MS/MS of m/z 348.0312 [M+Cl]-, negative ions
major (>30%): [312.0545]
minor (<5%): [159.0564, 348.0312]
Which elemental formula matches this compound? C16H12ClN3O2. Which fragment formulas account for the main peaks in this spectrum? 312.0545 C16H11ClN3O2-. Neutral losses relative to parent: ClH (hydrogen chloride) to 312.0545. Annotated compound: N-(4-chlorophenyl)-2-(2-oxo-1(2H)-quinoxalinyl)acetamide. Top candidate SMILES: O=C(Cn1c(=O)cnc2ccccc21)Nc1ccc(Cl)cc1. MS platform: Orbitrap ID-X. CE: 15% (normalized).
